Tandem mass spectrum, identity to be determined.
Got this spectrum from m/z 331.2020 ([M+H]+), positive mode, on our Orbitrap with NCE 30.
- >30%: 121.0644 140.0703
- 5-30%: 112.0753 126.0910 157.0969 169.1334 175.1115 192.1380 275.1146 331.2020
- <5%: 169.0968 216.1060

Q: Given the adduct [M+H]+, what is the neutral mass? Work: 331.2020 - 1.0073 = 330.1947 Da.
There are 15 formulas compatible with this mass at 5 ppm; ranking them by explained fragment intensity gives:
C19H26N2O3 +1.2 ppm, 95%
C13H27N6O2P +4.3 ppm, 95%
C16H27FN2O4 -2.3 ppm, 92%
C12H26N8OS -0.9 ppm, 46%
C14H27ClN6O +3.7 ppm, 40%
Tied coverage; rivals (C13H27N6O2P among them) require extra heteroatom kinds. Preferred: C19H26N2O3, +1.2 ppm, RDBE 8.
Fragment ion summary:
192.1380 C12H18NO+, loss of C7H9NO2
175.1115 C12H15O+, loss of C7H12N2O2
169.1334 C9H17N2O+, loss of C10H10O2
140.0703 C7H10NO2+, loss of C12H17NO
121.0644 C8H9O+, loss of C11H18N2O2
These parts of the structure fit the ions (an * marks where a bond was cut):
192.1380 *N1CCCC1Cc1ccccc1OC
175.1115 *CCCC(*)Cc1ccccc1OC
140.0703 *C(=O)C1CCN(C)C(=O)C1
121.0644 *Cc1ccccc1OC
Structure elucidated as N1(C)CCC(C(=O)N2CCCC2Cc2ccccc2OC)CC1=O; its formula is C19H26N2O3.
